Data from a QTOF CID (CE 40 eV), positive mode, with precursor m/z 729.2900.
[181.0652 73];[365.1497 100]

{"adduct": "[2M+H]+", "neutral_mass": "364.1423", "formula": "C21H20N2O4", "precursor_ion": "C42H41N4O8+", "fragments": "365.1497 C21H21N2O4+, 181.0652 C13H9O+", "smiles": "OC1CNC(=O)C2(C1)CN(C(=O)C1c3ccccc3Oc3ccccc31)C2"}
